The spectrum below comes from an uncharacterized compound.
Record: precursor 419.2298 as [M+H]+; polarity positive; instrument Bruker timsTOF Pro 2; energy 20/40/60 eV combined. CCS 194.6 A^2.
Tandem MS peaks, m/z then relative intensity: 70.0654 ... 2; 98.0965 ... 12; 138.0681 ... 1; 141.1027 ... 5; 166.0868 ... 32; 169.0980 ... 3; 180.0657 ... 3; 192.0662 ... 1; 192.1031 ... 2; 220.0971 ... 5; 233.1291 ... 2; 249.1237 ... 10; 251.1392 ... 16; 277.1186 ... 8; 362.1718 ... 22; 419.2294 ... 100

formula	C21H30N4O5
smiles	CCN1CCC1CNC(=O)C(=O)N(C)C1CCN(c2cc(OC)cc(OC)c2)C1=O
